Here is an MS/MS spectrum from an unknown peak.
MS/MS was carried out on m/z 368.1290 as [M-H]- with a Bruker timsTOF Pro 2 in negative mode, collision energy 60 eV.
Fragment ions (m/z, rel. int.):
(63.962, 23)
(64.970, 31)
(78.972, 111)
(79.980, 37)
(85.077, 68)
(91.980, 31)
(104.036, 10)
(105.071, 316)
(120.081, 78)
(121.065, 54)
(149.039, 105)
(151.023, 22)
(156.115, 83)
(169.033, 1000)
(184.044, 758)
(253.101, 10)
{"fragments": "184.044 C8H10NO2S-; 169.033 C8H9O2S-; 156.115 C7H14N3O-; 149.039 C4H9N2O2S-; 121.065 C8H9O-; 105.071 C8H9-; 85.077 C4H9N2-; 78.972 HNO2S-", "formula": "C16H23N3O5S", "smiles": "CCNC(=O)N1CCN(S(=O)(=O)c2cc(C(=O)O)cc(C)c2C)CC1"}
